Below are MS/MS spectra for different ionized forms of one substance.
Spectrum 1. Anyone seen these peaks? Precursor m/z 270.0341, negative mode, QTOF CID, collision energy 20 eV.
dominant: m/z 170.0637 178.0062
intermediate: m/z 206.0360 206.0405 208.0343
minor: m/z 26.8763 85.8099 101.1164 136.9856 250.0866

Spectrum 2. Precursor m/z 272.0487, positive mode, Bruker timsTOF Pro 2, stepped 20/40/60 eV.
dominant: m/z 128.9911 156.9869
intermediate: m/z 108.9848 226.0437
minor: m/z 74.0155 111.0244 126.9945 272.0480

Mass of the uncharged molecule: 271.0414 from 270.0341 as [M-H]-; 271.0414 from 272.0487 as [M+H]+.
Question: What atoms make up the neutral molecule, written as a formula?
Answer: C12H11ClFNO3
Question: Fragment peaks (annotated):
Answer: from the [M+H]+ precursor, 226.0437 C11H10ClFNO+; 156.9869 C7H3ClFO+; 128.9911 C6H3ClF+
Question: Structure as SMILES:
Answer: O=C(O)C1CCCN1C(=O)c1cc(Cl)ccc1F
